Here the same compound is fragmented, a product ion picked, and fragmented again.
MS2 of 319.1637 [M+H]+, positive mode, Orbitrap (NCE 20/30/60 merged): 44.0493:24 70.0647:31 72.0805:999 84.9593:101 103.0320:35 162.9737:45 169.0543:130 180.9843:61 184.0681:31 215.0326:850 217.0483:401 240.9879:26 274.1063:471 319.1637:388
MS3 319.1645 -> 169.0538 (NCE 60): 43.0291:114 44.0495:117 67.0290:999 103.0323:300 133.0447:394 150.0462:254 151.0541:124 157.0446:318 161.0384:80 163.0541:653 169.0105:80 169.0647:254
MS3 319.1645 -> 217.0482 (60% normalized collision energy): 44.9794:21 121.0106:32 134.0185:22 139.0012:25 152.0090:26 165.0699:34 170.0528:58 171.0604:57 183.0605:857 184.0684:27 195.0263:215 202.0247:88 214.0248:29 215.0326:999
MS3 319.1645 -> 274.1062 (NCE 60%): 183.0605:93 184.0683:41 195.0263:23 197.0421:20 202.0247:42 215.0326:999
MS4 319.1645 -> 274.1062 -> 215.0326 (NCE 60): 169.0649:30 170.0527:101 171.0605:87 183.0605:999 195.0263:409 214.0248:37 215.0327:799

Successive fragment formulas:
C18H24FN2S+ -(C5H14N2)-> C13H10FS+
C18H24FN2S+ -(C2H7N)-> C16H17FNS+ -(C3H9N)-> C13H8FS+
Anyone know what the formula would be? C18H23FN2S. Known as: N~1~-{2-[(2-fluorophenyl)sulfanyl]benzyl}-N~1~,N~2~,N~2~-trimethyl-1,2-ethanediamine. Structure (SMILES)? c1cccc(Sc2ccccc2CN(C)CCN(C)C)c1F.
